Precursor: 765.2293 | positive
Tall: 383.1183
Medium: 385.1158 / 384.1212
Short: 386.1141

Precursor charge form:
[2M+H]+
Formula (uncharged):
C19H18N4O3S
MS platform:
Bruker timsTOF Pro 2
CE:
40 eV
Collision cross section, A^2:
257.4
